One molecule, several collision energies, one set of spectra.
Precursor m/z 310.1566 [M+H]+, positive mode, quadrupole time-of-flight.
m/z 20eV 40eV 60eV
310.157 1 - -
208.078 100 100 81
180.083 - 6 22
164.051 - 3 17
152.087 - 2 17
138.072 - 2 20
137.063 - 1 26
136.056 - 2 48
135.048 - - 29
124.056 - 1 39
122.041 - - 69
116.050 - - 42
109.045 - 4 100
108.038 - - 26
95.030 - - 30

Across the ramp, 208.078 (C11H11FNO2+) is the base peak at the low end and 109.045 (C7H6F+) at the high end.
Fragments	208.078 C11H11FNO2+; 180.083 C10H11FNO+; 164.051 C9H7FNO+; 152.087 C9H11FN+; 138.072 C8H9FN+; 137.063 C8H8FN+; 136.056 C8H7FN+; 135.048 C8H6FN+
Formula	C15H20FN3O3
Smiles	CC(=O)NCCNC(=O)c1ccc(N2CCOCC2)c(F)c1
